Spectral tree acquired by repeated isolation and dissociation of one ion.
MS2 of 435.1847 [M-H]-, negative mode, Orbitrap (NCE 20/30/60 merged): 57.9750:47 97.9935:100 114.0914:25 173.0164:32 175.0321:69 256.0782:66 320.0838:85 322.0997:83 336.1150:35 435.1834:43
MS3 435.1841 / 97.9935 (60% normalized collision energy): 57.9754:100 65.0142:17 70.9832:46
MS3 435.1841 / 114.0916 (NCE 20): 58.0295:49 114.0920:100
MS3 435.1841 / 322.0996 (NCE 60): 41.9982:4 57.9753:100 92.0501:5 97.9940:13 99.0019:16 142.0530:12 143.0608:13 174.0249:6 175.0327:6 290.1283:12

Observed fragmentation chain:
C24H27N4O2S-, minus C21H25N2O2 gives C3H2N2S-
C24H27N4O2S-, minus C18H15N3OS gives C6H12NO-
What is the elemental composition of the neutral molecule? C24H28N4O2S
Please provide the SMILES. Cc1ccc(CNC(=O)c2ccc(-n3ccnc3SCC(=O)NC(C)(C)C)cc2)cc1
